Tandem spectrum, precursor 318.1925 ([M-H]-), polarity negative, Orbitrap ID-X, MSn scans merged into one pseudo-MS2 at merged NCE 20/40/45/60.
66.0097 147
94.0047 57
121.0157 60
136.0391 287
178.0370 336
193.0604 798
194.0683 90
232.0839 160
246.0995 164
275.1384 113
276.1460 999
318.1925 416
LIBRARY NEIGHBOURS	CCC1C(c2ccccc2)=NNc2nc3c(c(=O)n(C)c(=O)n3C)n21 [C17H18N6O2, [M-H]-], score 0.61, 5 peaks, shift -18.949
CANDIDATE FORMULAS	C11H26ClN9 (-0.6 ppm), C11H25F4N5O (+0.8 ppm), C15H29NO6 (+0.9 ppm), C16H25N5O2 (-3.3 ppm), C14H24F3N5 (+4.4 ppm); 6 CHNOPSFCl formulas within 5 ppm
FORMULA	C16H25N5O2
NEUTRAL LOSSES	C3H6 (propene) to 276.1460
SMILES	CC(C)n1c(NC2CCCCC2)nc2c1c(=O)n(C)c(=O)n2C
